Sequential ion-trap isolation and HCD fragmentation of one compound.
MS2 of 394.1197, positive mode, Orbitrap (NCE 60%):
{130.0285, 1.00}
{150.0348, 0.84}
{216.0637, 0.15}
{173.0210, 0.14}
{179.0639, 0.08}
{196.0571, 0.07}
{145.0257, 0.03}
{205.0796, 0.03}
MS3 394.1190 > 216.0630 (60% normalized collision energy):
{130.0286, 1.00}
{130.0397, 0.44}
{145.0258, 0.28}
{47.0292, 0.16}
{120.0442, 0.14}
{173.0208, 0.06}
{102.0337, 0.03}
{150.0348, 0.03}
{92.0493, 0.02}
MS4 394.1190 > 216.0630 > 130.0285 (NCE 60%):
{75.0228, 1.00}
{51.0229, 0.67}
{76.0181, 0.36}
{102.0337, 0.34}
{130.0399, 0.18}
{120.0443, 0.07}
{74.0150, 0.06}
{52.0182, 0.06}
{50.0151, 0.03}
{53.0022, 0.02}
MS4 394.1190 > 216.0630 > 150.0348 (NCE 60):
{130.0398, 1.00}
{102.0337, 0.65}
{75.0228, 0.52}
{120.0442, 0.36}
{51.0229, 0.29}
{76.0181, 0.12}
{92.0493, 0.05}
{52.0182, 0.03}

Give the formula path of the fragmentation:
C19H19F3N3OS+ -(C9H10N2S)-> C10H9F3NO+ -(C2H5F3)-> C8H4NO+
C19H19F3N3OS+ -(C9H10N2S)-> C10H9F3NO+ -(C2H4F2)-> C8H5FNO+
1. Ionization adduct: [M+H]+
2. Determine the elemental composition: C19H18F3N3OS
3. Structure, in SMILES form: Cc1nn(CCNC(=O)c2ccccc2C(F)(F)F)c(C)c1-c1cccs1
